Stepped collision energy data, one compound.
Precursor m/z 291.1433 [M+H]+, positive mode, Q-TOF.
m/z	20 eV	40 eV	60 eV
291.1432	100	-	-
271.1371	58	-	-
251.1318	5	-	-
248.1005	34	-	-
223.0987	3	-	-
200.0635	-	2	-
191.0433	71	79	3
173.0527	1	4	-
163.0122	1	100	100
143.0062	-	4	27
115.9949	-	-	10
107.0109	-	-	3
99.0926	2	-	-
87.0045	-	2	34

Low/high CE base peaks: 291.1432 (C12H18F3N4O+) / 163.0122 (C5H2F3N2O+).
Q: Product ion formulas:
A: 271.1371 C12H17F2N4O+, 248.1005 C10H13F3N3O+, 191.0433 C7H6F3N2O+, 163.0122 C5H2F3N2O+, 143.0062 C5HF2N2O+
Q: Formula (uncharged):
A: C12H17F3N4O
Q: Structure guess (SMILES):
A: CCn1ncc(C(=O)N2CCCNCC2)c1C(F)(F)F
